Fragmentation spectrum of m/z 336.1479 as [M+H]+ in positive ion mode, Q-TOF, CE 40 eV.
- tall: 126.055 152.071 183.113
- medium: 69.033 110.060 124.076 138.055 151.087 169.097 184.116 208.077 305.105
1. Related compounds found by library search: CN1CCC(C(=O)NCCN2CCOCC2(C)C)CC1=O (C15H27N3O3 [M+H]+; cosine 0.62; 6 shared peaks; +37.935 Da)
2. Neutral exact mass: 335.1401
3. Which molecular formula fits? C17H22ClN3O2
4. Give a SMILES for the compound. N(C)C(=O)C1(C(=O)N2CCN(C)C(c3ccccc3Cl)C2)CC1
